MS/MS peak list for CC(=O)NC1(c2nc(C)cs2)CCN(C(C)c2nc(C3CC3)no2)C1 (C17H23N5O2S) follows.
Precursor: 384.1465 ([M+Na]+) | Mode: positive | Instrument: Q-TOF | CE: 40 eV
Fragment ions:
peaks <- data.frame(mass_to_charge = c(94.065, 100.021, 167.066, 193.080, 195.075, 209.078, 252.112, 252.118),
  h = c(2, 3, 2, 100, 8, 2, 2, 16),
  label = c("C6H8N+", "C4H6NS+", NA, "C10H13N2S+", NA, "C10H10N4Na+", NA, "C12H18N3OS+"))
Collision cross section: 192.4
